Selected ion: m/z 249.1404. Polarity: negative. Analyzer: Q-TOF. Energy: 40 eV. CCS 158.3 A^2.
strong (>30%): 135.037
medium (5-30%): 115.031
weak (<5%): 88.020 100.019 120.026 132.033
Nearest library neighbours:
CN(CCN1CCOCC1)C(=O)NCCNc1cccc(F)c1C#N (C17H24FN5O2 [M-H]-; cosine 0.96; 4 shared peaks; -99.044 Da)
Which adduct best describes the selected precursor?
[M-H]-
Neutral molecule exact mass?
250.1481
Candidate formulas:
C14H19FN2O (-1.9 ppm), C7H16F2N8 (+4.3 ppm), C9H22N4O2S (+5.3 ppm), C11H20F2N2O2 (-6.4 ppm), C13H24ClFO (-9.2 ppm); 8 CHNOPSFCl formulas within 10 ppm
Anyone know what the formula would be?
C14H19FN2O
Proposed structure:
CCC(CC(C)CO)Nc1ccc(C#N)cc1F
